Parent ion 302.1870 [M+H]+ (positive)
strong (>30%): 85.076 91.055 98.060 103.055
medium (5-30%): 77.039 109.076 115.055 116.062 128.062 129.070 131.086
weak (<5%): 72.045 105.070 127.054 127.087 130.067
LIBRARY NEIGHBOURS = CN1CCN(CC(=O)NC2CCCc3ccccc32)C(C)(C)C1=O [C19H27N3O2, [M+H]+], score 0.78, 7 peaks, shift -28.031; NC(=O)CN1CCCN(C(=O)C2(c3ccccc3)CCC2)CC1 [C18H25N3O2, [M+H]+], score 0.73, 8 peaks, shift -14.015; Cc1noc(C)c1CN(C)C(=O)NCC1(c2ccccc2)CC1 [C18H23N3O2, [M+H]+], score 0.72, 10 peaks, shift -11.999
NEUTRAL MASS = 301.1790
FORMULA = C17H23N3O2
FRAGMENTS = 103.055 C8H7+, 91.055 C7H7+, 85.076 C4H9N2+
GROUPS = amide, lactam, tertiary amine, benzene ring
SMILES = O=C1CCN(CC(=O)NCC2(c3ccccc3)CC2)CCN1
INSTRUMENT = Bruker timsTOF Pro 2
COLLISION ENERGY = 60 eV
CCS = 175.4
